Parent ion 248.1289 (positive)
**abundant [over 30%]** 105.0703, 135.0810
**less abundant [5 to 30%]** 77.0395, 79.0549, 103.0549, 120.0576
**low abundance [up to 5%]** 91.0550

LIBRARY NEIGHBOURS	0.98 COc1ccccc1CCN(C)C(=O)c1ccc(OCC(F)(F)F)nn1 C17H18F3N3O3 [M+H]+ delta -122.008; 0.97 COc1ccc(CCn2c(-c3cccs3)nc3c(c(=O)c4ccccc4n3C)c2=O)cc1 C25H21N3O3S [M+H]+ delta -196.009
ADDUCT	[M+H-NH3]+
NEUTRAL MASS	264.1474
FORMULA	C14H20N2O3
FRAGMENTS	135.0810 C9H11O+, 120.0576 C8H8O+, 105.0703 C8H9+, 103.0549 C8H7+, 91.0550 C7H7+, 79.0549 C6H7+, 77.0395 C6H5+
SMILES	CCN(CC(N)=O)C(=O)C(C)c1ccc(OC)cc1
INSTRUMENT	Bruker timsTOF Pro 2
COLLISION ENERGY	40 eV
